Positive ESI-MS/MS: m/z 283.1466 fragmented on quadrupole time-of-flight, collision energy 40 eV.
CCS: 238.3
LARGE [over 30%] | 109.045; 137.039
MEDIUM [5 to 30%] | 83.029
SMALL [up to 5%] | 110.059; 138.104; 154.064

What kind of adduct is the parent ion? [M+H]+
What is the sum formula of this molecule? C14H19FN2O3
2D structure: CC(C)CNC(=O)NCc1cc(F)cc2c1OCOC2
